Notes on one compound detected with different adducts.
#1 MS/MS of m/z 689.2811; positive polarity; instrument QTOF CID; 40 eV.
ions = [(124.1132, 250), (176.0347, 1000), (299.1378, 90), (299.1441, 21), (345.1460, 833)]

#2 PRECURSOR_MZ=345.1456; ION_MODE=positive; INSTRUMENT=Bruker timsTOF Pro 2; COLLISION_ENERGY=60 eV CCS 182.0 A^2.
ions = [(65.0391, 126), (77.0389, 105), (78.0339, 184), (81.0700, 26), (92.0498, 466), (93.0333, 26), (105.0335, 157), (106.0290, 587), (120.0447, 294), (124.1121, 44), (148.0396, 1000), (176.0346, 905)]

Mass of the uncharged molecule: 344.1369 from 689.2811 as [2M+H]+, 344.1383 from 345.1456 as [M+H]+.
- What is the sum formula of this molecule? C18H20N2O5
- Assign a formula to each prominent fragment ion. from the [2M+H]+ precursor, 345.1460 C18H21N2O5+, 299.1378 C17H19N2O3+, 176.0347 C9H6NO3+, 124.1132 C8H14N+
- Please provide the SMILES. O=C1COc2cc(C(=O)N3C(C(=O)O)CC4CCCCC43)ccc2N1
